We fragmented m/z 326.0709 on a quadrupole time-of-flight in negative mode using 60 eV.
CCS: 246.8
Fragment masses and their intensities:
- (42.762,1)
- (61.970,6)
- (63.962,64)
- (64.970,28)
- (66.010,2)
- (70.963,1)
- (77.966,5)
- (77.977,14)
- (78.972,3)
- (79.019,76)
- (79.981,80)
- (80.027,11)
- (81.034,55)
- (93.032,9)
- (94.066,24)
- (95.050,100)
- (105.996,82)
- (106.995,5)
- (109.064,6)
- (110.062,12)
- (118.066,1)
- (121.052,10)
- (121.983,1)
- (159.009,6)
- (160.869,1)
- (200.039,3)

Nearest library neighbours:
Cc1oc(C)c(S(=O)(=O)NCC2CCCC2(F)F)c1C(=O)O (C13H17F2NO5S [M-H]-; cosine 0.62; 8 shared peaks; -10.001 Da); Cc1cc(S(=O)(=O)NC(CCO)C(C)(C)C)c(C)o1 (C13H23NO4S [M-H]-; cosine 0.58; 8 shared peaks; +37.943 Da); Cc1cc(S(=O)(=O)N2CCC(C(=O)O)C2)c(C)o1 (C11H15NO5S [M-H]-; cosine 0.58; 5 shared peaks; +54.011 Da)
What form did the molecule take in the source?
[M-H]-
What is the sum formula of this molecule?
C14H17NO6S
Main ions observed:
105.996 C2H4NO2S-, 95.050 C6H7O-, 79.981 H2NO2S-, 79.019 C5H3O-, 63.962 O2S-
Inferred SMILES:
Cc1oc(C)c(S(=O)(=O)NC(C)Cc2ccco2)c1C(=O)O
